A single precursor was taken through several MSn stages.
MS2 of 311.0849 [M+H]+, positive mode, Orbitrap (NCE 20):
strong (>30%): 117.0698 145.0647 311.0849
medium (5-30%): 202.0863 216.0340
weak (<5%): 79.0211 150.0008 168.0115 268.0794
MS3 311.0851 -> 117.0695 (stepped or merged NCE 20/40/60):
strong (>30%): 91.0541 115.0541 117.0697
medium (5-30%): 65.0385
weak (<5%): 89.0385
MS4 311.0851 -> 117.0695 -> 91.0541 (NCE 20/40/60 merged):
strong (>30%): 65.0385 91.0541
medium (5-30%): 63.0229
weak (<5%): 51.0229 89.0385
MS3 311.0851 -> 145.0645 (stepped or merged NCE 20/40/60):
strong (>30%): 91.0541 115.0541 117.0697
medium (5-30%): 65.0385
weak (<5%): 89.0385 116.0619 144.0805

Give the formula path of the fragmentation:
C17H15N2O2S+ -(C8H6N2O2S)-> C9H9+ -(C2H2)-> C7H7+
C17H15N2O2S+ -(C7H6N2OS)-> C10H9O+
What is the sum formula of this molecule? C17H14N2O2S. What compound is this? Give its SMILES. O=C(Nc1cc(-c2ccsc2)no1)C1(c2ccccc2)CC1. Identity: 1-PHENYL-N-[3-(THIOPHEN-3-YL)-1,2-OXAZOL-5-YL]CYCLOPROPANE-1-CARBOXAMIDE.
